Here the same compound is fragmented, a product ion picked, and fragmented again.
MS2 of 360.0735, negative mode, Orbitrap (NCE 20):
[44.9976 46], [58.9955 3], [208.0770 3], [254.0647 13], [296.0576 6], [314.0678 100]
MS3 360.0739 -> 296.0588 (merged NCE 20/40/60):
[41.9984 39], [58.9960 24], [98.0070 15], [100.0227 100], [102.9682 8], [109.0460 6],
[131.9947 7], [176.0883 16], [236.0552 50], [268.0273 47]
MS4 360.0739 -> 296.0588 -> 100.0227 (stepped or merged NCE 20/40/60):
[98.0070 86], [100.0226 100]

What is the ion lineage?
C15H19FNO4S2- -(CH4O3)-> C14H15FNOS2- -(C10H9FOS)-> C4H6NS-
What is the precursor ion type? [M+HCOO]-
Which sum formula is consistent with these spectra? C14H18FNO2S2
Output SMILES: O=C(Cc1ccc(F)cc1)NCC1(O)CSCCSC1
